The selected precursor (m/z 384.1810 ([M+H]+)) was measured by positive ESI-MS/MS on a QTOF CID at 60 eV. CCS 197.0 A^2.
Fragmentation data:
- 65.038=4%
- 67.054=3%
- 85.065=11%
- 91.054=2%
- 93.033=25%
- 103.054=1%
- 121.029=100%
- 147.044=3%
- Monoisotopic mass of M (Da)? 383.1733
- Calculated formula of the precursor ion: C22H26NO5+
- For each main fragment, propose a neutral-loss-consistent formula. 121.029 C7H5O2+, 93.033 C6H5O+, 85.065 C5H9O+, 65.038 C5H5+
- Peak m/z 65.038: C5H5+
- Loss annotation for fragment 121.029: C15H21NO3
- Which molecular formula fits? C22H25NO5
- From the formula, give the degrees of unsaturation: 11
- What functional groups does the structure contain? amide, benzene ring
- Compound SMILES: CN(CC1COc2ccccc2O1)C(=O)c1ccc(OCC2CCCO2)cc1
